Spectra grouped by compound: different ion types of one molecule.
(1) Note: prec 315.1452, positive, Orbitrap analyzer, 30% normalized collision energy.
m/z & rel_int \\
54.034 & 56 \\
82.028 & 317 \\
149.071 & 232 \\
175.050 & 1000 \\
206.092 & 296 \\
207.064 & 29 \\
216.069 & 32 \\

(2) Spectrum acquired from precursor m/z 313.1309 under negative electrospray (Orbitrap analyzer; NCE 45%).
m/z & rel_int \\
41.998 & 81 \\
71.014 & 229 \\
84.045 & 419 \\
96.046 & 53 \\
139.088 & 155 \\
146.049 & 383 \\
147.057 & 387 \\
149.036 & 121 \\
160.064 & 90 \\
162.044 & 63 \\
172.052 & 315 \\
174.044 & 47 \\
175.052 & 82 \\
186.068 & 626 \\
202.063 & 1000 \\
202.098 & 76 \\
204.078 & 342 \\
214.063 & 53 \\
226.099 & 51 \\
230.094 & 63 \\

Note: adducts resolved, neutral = 314.1379 from 315.1452 as [M+H]+; 314.1382 from 313.1309 as [M-H]-.
FORMULA	C16H18N4O3
FRAGMENTS	from the [M-H]- precursor, 202.063 C10H8N3O2-; 186.068 C10H8N3O-; 147.057 C8H7N2O-; 146.049 C8H6N2O-; 84.045 C4H6NO-
NAME	N-[(3-ethyl-1,2-oxazol-4-yl)methyl]-N,3-dimethyl-2-oxo-2,3-dihydro-1H-1,3-benzodiazole-5-carboxamide
SMILES	CCc1nocc1CN(C)C(=O)c1ccc2[nH]c(=O)n(C)c2c1
